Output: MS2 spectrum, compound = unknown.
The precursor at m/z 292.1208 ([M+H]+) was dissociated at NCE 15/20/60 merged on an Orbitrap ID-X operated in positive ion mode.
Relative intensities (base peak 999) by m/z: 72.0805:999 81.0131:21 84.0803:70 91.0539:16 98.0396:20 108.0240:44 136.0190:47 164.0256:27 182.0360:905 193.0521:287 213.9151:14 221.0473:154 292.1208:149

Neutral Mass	291.1132
Precursor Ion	C13H15FN5O2+
Fragments	221.0473 C9H6FN4O2+; 193.0521 C8H6FN4O+; 84.0803 C5H10N+; 72.0805 C4H10N+
Neutral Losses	C4H9N (pyrrolidine) to 221.0473
Formula	C13H14FN5O2
Rdbe	9
Groups	amide; benzene ring; pyrrolidine; aryl fluoride
Smiles	c1(F)cc(C(=O)NCC(=O)N2CCCC2)c2n[nH]nc2c1
